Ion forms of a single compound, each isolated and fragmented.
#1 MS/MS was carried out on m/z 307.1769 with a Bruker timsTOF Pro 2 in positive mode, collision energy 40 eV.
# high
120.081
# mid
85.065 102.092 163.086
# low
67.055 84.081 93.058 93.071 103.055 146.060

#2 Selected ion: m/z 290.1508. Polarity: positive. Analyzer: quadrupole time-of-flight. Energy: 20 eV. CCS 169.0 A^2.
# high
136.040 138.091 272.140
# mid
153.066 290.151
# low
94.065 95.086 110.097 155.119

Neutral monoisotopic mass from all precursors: 306.1696 from 307.1769 as [M+H]+, 306.1701 from 290.1508 as [M+H-NH3]+.
Formula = C15H22N4O3
Fragments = from the [M+H-NH3]+ precursor, 272.140 C15H18N3O2+, 153.066 C7H9N2O2+, 138.091 C8H12NO+, 136.040 C7H6NO2+
Smiles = c1(NC(N)=O)ccc(C(C)NC(=O)NCC2CCCO2)cc1
